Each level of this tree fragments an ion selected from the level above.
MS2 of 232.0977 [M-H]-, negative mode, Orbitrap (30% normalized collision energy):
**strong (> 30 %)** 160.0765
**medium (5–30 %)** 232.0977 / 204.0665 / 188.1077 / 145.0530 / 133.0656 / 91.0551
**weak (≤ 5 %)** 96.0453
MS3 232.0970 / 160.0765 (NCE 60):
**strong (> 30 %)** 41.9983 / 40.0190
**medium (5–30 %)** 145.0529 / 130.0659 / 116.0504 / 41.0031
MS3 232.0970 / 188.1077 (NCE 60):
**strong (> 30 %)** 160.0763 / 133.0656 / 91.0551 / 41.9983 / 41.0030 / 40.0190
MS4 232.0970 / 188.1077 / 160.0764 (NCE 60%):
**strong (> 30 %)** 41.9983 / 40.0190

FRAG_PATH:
C13H14NO3-, minus C3H4O2 gives C10H10NO-
C13H14NO3-, minus CO2 gives C12H14NO-, minus C2H4 gives C10H10NO-
Question: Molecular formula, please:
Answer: C13H15NO3
Question: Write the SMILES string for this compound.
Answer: Cc1cccc(C(=O)NC2(C(=O)O)CCC2)c1
